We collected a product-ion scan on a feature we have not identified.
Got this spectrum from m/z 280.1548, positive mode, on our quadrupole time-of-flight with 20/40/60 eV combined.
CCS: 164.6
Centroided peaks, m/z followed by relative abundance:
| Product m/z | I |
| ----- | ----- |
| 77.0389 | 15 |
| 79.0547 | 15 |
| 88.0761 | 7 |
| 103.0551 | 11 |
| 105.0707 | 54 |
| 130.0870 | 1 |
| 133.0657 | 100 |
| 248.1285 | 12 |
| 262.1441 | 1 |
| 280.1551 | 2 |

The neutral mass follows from [M+H]+ as 280.1548 - 1.0073 = 279.1475 Da.
There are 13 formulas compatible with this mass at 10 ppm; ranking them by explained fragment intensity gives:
C15H21NO4 +1.7 ppm, 94%
C13H18FN5O -7.2 ppm, 94%
C8H18FN7O3 +7.2 ppm, 63%
C16H17N5 -3.1 ppm, 44%
C15H22ClN3 -9.7 ppm, 44%
Tie-break: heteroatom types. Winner C15H21NO4 (+1.7 ppm, RDBE 6); runner-up C13H18FN5O needs more element kinds.
Going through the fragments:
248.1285 C14H18NO3+, loss of methanol (CH4O)
133.0657 C9H9O+, loss of C6H13NO3
105.0707 C8H9+, loss of C7H13NO4
103.0551 C8H7+, loss of C7H15NO4
88.0761 C4H10NO+, loss of C11H12O3
77.0389 C6H5+, loss of C9H17NO4; phenyl
Structural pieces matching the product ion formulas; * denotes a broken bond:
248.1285 *CCN(CCC(=O)O)C(=O)c1cc(C)cc(C)c1
133.0657 *C(=O)c1cc(C)cc(C)c1
105.0707 *c1cc(C)cc(C)c1
103.0551 *c1cc(C)cc(C)c1
So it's c1c(C)cc(C(=O)N(CCOC)CCC(=O)O)cc1C, which fits C15H21NO4.
